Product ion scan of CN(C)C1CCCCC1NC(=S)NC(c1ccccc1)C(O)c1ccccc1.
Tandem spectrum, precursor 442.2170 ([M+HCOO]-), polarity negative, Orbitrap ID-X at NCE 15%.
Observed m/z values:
S, over 30%: [290.1684 [C16H24N3S-] 396.2105 [C23H30N3OS-]]
M, 5 to 30%: [378.2000 [C23H28N3S-]]
